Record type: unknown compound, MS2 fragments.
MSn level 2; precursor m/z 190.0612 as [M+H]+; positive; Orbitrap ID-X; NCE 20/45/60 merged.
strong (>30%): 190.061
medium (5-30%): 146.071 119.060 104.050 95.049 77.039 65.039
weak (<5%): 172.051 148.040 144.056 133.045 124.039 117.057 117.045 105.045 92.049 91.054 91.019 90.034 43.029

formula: C9H7N3O2
smiles: c1(C(=O)O)ccc(-c2ncn[nH]2)cc1
